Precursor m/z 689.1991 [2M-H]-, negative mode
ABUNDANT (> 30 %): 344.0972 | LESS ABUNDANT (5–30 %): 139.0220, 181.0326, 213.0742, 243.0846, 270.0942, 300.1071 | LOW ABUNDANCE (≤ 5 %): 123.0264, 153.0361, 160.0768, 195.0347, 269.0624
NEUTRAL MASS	345.1035
FORMULA	C18H19NO4S
FRAGMENTS	344.0972 C18H18NO4S-; 300.1071 C17H18NO2S-; 139.0220 C7H7OS-
SMILES	Cc1ccc(CN(CC(=O)O)C(=O)c2cc3c(s2)CCOC3)cc1
INSTRUMENT	Bruker timsTOF Pro 2
COLLISION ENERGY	20/40/60 eV combined
CCS	257.0
